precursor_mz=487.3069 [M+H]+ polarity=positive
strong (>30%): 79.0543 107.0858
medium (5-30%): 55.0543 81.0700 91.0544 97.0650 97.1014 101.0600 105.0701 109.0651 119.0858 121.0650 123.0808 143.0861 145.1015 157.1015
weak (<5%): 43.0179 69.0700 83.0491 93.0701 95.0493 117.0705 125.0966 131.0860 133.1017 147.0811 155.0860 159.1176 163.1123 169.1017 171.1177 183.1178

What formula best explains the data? C29H42O6. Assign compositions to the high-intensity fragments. 121.0650 C8H9O+, 119.0858 C9H11+, 107.0858 C8H11+, 97.1014 C7H13+, 97.0650 C6H9O+, 81.0700 C6H9+, 79.0543 C6H7+, 55.0543 C4H7+. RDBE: 9. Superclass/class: Pregnane steroids. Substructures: ester; ketone; alcohol; steroid-type tetracycle. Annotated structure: CC12CCC(=O)C=C1CCC1C2C(O)CC2(C)C1CCC2(O)C(=O)COC(=O)CCC1CCCC1. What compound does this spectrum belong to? Hydrocortisone cypionate. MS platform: Orbitrap ID-X. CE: NCE 60.
